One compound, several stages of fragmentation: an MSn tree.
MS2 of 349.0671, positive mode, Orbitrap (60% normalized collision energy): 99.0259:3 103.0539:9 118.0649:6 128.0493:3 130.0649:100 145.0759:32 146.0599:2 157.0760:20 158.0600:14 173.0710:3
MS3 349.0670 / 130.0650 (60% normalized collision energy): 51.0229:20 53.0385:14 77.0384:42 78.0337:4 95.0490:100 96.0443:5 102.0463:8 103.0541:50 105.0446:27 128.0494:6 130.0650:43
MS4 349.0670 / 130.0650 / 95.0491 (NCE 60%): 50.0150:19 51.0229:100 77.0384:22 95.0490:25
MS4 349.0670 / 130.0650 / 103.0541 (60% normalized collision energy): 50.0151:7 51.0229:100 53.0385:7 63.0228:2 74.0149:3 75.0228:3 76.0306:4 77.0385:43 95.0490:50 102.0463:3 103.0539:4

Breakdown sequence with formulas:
C16H17N2O3S2+, minus C7H9NO3S2 gives C9H8N+, minus CHN gives C8H7+
By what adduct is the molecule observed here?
[M+H]+
Provide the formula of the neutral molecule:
C16H16N2O3S2
Identify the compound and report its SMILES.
CCc1ccc(S(=O)(=O)NCc2cccnc2-c2ccco2)s1
